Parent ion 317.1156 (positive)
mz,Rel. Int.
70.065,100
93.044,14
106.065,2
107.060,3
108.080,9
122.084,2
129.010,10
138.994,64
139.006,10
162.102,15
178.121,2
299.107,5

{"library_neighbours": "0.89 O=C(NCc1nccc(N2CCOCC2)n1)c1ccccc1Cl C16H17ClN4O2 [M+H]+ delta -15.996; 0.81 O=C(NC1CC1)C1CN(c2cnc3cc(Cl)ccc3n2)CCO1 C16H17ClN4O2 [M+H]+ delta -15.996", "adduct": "[M+H]+", "formula": "C16H17ClN4O", "fragments": "162.102 C9H12N3+, 138.994 C7H4ClO+, 108.080 C7H10N+, 93.044 C5H5N2+, 70.065 C4H8N+", "smiles": "O=C(NCc1nccc(N2CCCC2)n1)c1cccc(Cl)c1", "instrument": "Orbitrap ID-X", "collision_energy": "NCE 60"}
